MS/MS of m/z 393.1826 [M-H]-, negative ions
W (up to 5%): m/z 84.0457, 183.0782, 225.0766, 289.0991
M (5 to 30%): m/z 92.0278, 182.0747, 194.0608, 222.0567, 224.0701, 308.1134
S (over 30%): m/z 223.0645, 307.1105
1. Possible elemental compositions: C23H26N2O4 (+1.6 ppm), C20H33ClF2OS (-2.5 ppm), C17H27N6O3P (+4.2 ppm), C21H23FN6O (-4.7 ppm); 90 CHNOPSFCl formulas within 10 ppm
2. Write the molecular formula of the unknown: C23H26N2O4
3. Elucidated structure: O=C(Nc1cccc(CN2CCCC2=O)c1)c1ccc(OCC2CCCO2)cc1
4. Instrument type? Bruker timsTOF Pro 2
5. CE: 60 eV
6. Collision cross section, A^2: 215.2
